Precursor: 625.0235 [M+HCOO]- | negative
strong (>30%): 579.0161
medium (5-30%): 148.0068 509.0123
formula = C23H18Cl2F4N2O5S
neutral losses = CH2O2 (formic acid from the adduct) to 579.0161
smiles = C1C(c2ccc3c(c2)COC32CN(C(=O)CS(C)(=O)=O)C2)=NOC1(c1cc(Cl)c(F)c(Cl)c1)C(F)(F)F
name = Sarolaner
instrument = Orbitrap ID-X
collision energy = NCE 20
